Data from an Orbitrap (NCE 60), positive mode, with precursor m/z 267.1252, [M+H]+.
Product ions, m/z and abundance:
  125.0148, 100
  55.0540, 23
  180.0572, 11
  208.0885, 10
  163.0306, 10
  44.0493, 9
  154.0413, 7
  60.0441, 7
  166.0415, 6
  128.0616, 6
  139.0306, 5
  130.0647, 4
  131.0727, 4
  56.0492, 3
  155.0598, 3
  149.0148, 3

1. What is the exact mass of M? 266.1186
2. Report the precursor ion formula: C14H20ClN2O+
3. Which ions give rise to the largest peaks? 208.0885 C12H15ClN+; 180.0572 C10H11ClN+; 163.0306 C10H8Cl+; 154.0413 C8H9ClN+; 125.0148 C7H6Cl+; 60.0441 C2H6NO+; 55.0540 C4H7+; 44.0493 C2H6N+
4. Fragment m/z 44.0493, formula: C2H6N+
5. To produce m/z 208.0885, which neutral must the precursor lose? C2H5NO
6. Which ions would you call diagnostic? 125.0148 = chlorobenzyl
7. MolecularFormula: C14H19ClN2O
8. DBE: 6
9. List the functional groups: amide; secondary amine; benzene ring; piperidine; aryl chloride
10. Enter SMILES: C1CC(NC(C)=O)CC(Cc2ccc(Cl)cc2)N1
